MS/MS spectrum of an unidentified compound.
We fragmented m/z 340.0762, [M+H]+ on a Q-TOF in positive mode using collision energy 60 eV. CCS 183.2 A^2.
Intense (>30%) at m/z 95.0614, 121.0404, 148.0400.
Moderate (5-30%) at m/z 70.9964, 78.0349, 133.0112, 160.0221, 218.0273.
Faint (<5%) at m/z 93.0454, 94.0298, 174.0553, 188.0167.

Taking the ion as [M+H]+, the neutral mass is 340.0762 - 1.0073 = 339.0689 Da.
Formula: C17H13N3O3S, +3.4 ppm, RDBE 13 (one of 93 candidates at 10 ppm).
Taking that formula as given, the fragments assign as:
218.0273 C11H8NO2S+, loss of C6H6N2O
160.0221 C9H6NS+, loss of C8H8N2O3
121.0404 C6H5N2O+, loss of C11H9NO2S
95.0614 C5H7N2+, loss of C12H7NO3S
93.0454 C5H5N2+, loss of C12H9NO3S
78.0349 C5H4N+, loss of C12H10N2O3S
Structural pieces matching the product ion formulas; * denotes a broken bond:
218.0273 *Cc1csc(-c2ccc3c(c2)OCO3)n1
121.0404 *C(=O)Nc1cccnc1
95.0614 *Nc1cccnc1
93.0454 *Nc1cccnc1
Here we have 2-[2-(1,3-dioxaindan-5-yl)-1,3-thiazol-4-yl]-N-(pyridin-3-yl)acetamide, C17H13N3O3S, whose SMILES is O=C(Cc1csc(-c2ccc3c(c2)OCO3)n1)Nc1cccnc1.
